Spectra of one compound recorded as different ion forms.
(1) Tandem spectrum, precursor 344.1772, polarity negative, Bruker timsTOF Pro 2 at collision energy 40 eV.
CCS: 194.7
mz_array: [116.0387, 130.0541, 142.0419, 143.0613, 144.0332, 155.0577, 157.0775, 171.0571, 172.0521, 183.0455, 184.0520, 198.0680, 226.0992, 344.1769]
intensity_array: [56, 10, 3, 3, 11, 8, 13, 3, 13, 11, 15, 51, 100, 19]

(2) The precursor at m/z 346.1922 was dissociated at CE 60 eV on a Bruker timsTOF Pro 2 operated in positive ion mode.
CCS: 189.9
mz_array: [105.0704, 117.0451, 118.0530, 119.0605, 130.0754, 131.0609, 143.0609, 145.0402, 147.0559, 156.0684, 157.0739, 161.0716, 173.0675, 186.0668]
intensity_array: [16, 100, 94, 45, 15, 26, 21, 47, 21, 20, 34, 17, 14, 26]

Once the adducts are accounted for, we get 345.1845 from 344.1772 as [M-H]-; 345.1849 from 346.1922 as [M+H]+.
Formula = C22H23N3O
Fragments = from the [M-H]- precursor, 226.0992 C13H12N3O-, 198.0680 C11H8N3O-, 184.0520 C10H6N3O-, 172.0521 C9H6N3O-, 116.0387 C7H4N2-
Smiles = Cc1ccccc1C1CC(N(C(=O)c2cnc3cc[nH]c3c2)C2CC2)C1
